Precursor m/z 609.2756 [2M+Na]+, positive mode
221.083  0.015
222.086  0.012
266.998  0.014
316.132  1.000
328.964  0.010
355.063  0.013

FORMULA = C16H20FNO3
FRAGMENTS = 316.132 C16H20FNNaO3+
INSTRUMENT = Bruker timsTOF Pro 2
COLLISION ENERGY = 40 eV
CCS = 233.3
